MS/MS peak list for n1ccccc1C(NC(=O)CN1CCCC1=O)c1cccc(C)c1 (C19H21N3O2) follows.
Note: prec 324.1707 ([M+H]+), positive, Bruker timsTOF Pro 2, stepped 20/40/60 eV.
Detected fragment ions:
98.060 -- 5.4
126.056 -- 2.4
167.074 -- 68.3
180.082 -- 3.4
181.089 -- 7.4
182.098 -- 100.0
324.171 -- 17.1
Ion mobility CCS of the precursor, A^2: 178.4
